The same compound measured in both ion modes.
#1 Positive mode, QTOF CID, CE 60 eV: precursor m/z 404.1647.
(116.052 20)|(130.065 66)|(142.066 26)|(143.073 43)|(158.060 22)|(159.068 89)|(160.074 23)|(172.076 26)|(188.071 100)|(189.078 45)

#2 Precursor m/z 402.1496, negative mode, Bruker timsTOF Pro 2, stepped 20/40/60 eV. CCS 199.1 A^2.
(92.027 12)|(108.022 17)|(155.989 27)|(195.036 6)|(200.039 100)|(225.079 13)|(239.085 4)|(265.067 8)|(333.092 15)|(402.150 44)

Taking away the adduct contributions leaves 403.1574 from 404.1647 as [M+H]+, 403.1569 from 402.1496 as [M-H]-.
Q: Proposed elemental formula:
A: C20H25N3O4S
Q: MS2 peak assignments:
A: from the [M-H]- precursor, 333.092 C16H17N2O4S-; 239.085 C11H15N2O2S-; 195.036 C9H9NO2S-
Q: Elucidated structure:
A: CN(C)S(=O)(=O)c1ccc(N2CCOCC2)c(C(=O)NCc2ccccc2)c1
